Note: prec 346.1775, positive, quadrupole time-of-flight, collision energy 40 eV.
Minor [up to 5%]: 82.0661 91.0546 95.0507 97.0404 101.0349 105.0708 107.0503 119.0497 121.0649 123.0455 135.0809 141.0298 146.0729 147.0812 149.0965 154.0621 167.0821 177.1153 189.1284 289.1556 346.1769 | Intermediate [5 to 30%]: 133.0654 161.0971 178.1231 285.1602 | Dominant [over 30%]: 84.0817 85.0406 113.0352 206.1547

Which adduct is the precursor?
[M+H]+
Molecular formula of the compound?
C18H23N3O4
2D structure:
C1CC(c2ccccc2OCC)CCN1C(=O)CN1C(=O)CNC1=O
